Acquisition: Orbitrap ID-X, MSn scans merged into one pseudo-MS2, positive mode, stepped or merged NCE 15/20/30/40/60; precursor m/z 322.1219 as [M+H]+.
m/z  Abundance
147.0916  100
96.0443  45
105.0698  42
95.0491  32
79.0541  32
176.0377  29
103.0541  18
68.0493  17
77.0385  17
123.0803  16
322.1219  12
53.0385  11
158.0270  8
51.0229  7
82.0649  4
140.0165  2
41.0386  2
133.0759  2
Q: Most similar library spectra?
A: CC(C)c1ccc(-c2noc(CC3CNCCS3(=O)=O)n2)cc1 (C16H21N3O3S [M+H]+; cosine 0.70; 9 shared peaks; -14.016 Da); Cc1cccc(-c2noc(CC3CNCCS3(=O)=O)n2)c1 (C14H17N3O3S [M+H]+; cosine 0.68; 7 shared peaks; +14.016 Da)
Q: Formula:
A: C15H19N3O3S
Q: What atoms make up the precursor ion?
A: C15H20N3O3S+
Q: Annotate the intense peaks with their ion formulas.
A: 147.0916 C9H11N2+, 105.0698 C8H9+, 103.0541 C8H7+
Q: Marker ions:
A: 77.0385 = phenyl
Q: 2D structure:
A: Cc1cc(C)cc(-c2noc(CC3CNCCS3(=O)=O)n2)c1
